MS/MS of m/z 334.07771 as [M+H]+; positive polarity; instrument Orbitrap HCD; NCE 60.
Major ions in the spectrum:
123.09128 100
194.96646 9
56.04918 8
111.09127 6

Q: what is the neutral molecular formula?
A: C16H16ClN3OS
Q: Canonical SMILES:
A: Cc1nn(C)c(C)c1CNC(=O)c1sc2ccccc2c1Cl
Q: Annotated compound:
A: 3-chloro-N-[(1,3,5-trimethyl-1H-pyrazol-4-yl)methyl]-1-benzothiophene-2-carboxamide
